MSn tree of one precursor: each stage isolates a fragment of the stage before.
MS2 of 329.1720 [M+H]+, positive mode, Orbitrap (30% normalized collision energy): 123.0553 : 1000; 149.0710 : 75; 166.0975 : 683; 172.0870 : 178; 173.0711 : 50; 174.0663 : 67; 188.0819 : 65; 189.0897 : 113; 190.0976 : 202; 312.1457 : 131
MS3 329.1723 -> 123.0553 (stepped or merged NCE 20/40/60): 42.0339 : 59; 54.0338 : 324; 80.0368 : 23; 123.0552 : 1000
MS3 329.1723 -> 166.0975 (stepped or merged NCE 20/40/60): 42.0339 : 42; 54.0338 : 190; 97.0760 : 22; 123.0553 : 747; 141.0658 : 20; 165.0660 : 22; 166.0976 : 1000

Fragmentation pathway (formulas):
C16H21N6O2+ -(C10H14N4O)-> C6H7N2O+
C16H21N6O2+ -(C8H9N3O)-> C8H12N3O+
Formula: C16H20N6O2
Smiles: Cc1cc(C(=O)N2CCN(c3ncccc3C(N)=O)CC2)n(C)n1
